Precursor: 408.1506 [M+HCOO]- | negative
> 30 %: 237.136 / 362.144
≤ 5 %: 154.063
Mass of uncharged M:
363.1518
Which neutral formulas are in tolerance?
C15H24F2N3O3P (+0.2 ppm), C14H20F3N5O3 (+1.6 ppm), C14H26ClN5O2S (+7.8 ppm), C12H28ClFN3O4P (+9.4 ppm); 71 CHNOPSFCl formulas within 10 ppm
Suggest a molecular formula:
C14H20F3N5O3
What's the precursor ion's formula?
C15H21F3N5O5-
Peak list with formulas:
362.144 C14H19F3N5O3-; 237.136 C11H17N4O2-
Best-matching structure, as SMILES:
c1(C(=O)OCC)c[nH]n(C2CCN(C(=O)NCC(F)(F)F)CC2)c1=N
MS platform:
Bruker timsTOF Pro 2
Which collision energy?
20 eV
Collision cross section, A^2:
193.2
